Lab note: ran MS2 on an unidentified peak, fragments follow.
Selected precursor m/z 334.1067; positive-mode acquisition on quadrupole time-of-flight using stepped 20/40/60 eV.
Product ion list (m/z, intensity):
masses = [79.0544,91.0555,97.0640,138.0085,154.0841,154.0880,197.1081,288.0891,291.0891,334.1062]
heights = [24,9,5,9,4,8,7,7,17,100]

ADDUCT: [M+H]+
FORMULA: C15H16ClN5O2
GROUPS: amide, benzene ring, aryl chloride
SMILES: O=C(Cn1nnc(-c2ccc(Cl)cc2)n1)NC1CC2CCC1O2
